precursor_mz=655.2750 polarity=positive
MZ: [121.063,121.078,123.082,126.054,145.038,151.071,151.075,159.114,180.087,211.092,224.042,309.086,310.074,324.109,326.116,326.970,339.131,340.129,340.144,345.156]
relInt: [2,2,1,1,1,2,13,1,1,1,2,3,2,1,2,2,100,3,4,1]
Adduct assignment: [2M+Na]+
Suggest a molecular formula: C17H20N2O4
Label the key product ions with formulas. 339.131 C17H20N2NaO4+; 151.075 C9H11O2+
Functional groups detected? amide; methoxy; benzene ring
Give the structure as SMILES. COc1ccc(OC)c(CN(C(=O)c2cc(C)no2)C2CC2)c1
Which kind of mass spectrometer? Bruker timsTOF Pro 2
Energy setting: 60 eV
Collision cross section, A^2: 250.6
